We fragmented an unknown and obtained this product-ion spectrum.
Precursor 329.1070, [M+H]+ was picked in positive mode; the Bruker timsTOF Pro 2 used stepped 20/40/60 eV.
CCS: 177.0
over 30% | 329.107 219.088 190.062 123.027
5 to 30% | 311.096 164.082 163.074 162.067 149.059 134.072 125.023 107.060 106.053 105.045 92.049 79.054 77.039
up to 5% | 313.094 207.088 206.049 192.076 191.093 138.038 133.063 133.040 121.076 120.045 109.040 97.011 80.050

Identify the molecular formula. C16H16N4O2S
Putative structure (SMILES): Cc1cc(C(=O)N2CCc3sccc3C2)c2c(=O)[nH]n(C)c2n1
